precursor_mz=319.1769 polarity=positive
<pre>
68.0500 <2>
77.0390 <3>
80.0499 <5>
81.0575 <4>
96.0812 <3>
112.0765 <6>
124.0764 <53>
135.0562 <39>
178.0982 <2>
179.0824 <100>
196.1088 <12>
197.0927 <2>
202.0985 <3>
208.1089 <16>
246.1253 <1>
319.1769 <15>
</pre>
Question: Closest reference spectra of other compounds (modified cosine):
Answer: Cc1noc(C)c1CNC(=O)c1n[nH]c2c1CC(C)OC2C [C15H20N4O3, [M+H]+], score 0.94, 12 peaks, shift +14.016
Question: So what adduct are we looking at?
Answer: [M+H]+
Question: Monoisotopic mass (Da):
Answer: 318.1692
Question: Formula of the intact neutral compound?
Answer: C16H22N4O3
Question: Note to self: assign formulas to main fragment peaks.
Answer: 208.1089 C10H14N3O2+; 196.1088 C9H14N3O2+; 179.0824 C9H11N2O2+; 135.0562 C7H7N2O+; 124.0764 C7H10NO+; 112.0765 C6H10NO+; 81.0575 C5H7N+; 80.0499 C5H6N+
Question: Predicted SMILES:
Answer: C(NC(=O)c1n[nH]c2c1CC(C)OC2C)c1c(C)noc1CC
Question: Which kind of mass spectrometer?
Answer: Bruker timsTOF Pro 2
Question: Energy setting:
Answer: 20/40/60 eV combined
Question: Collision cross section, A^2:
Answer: 260.8
